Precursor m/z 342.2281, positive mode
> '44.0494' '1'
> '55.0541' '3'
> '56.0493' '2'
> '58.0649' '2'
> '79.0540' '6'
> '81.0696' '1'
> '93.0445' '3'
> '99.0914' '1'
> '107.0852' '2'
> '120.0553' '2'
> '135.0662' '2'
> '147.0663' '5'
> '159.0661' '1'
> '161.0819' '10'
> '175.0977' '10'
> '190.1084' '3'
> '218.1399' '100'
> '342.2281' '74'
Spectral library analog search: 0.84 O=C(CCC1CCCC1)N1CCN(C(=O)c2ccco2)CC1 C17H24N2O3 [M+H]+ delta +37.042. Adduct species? [M+H]+. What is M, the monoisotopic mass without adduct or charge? 341.2216. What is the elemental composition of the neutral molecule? C19H27N5O. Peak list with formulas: 218.1399 C11H16N5+; 175.0977 C9H11N4+; 161.0819 C8H9N4+; 147.0663 C7H7N4+; 79.0540 C6H7+. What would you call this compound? 3-CYCLOPENTYL-1-(4-{[1,2,4]TRIAZOLO[4,3-A]PYRIDIN-3-YL}-1,4-DIAZEPAN-1-YL)PROPAN-1-ONE. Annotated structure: C1CN(C(=O)CCC2CCCC2)CCCN1c1nnc2ccccn12. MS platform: Orbitrap ID-X. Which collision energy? stepped or merged NCE 20/30/60.
